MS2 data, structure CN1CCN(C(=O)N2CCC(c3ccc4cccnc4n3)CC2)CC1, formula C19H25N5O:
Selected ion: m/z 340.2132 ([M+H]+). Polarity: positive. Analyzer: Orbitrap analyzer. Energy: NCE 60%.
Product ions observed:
| m/z | rel. int. | ion |
|---|---|---|
| 85.076 | 20 | C4H9N2+ |
| 98.084 | 32 | C5H10N2+ |
| 99.091 | 34 | C5H11N2+ |
| 127.086 | 98 | C6H11N2O+ |
| 168.068 | 104 | C11H8N2+ |
| 169.076 | 233 | C11H9N2+ |
| 170.084 | 187 | C11H10N2+ |
| 171.092 | 31 | C11H11N2+ |
| 181.076 | 50 | C12H9N2+ |
| 182.084 | 148 | C12H10N2+ |
| 183.092 | 46 | C12H11N2+ |
| 195.092 | 118 | C13H11N2+ |
| 197.107 | 999 | C13H13N2+ |
| 240.113 | 555 | C14H14N3O+ |
